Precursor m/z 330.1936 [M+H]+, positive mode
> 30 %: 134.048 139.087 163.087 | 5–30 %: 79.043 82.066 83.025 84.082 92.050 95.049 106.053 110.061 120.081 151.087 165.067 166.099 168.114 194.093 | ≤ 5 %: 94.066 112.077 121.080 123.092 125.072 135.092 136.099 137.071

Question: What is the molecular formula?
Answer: C17H23N5O2
Question: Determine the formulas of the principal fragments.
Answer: 194.093 C9H12N3O2+; 163.087 C9H11N2O+; 139.087 C7H11N2O+
Question: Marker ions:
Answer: 84.082 = tetrahydropyridinium (piperidine type)
Question: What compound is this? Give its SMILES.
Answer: CCC(NC(=O)N1CCCC(c2nc(C)no2)C1)c1ccncc1
Question: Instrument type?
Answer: Bruker timsTOF Pro 2
Question: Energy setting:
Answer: 40 eV
Question: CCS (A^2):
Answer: 178.9
